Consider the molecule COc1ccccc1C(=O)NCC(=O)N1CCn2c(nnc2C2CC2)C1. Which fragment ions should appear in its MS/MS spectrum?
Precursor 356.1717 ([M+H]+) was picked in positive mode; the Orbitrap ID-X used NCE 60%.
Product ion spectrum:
77.0382 (4), 79.0539 (5), 95.0488 (14), 105.0444 (2), 135.0437 (100), 165.1133 (5)
